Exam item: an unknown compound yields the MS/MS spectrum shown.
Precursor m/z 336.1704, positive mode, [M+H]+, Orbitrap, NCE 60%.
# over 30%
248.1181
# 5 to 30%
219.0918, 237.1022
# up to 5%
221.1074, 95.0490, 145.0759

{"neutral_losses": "C4H8O2 (C4H8O2) to 248.1181", "formula": "C20H21N3O2", "smiles": "O(C(=O)CNc1nc(-c2ccccc2)c2cc(C)ccc2n1)C(C)C"}
